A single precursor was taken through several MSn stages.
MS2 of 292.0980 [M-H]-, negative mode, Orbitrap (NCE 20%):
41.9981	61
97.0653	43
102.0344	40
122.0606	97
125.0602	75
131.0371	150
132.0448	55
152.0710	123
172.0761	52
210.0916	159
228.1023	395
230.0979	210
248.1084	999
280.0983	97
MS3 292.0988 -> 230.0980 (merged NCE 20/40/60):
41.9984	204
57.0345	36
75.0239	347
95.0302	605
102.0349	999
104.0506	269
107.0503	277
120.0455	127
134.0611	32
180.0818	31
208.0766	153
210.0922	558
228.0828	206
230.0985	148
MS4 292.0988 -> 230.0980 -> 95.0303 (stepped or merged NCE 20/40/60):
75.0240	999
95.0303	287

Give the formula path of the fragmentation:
C15H15FNO4- -(CH2O3)-> C14H13FNO- -(C8H9NO)-> C6H4F-
Question: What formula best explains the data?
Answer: C15H16FNO4
Question: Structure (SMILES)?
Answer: O=C(O)C(NC(=O)C1CC2CCC1O2)c1ccccc1F
